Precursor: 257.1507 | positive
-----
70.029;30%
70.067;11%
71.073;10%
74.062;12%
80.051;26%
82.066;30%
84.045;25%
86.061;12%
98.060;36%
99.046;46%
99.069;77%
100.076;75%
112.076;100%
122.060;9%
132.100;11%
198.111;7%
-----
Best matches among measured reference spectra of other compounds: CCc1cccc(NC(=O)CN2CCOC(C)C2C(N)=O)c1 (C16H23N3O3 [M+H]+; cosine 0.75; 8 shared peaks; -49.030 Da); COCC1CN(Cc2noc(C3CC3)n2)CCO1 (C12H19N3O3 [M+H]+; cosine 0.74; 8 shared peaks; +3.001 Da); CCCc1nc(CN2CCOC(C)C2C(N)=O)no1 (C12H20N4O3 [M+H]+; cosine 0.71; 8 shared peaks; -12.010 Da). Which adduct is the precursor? [M+H]+. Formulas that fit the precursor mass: C12H20N2O4 (+4.4 ppm), C13H21FN2S (+9.7 ppm), C7H18F2N6O2 (-9.8 ppm); 11 CHNOPSFCl formulas within 10 ppm. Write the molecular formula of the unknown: C12H20N2O4. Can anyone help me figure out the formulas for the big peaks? 112.076 C6H10NO+; 100.076 C5H10NO+; 99.069 C5H9NO+; 99.046 C5H7O2+; 98.060 C5H8NO+. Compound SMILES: COCC1CN(C(=O)C2CN(C(C)=O)C2)CCO1. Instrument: Bruker timsTOF Pro 2. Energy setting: 60 eV.
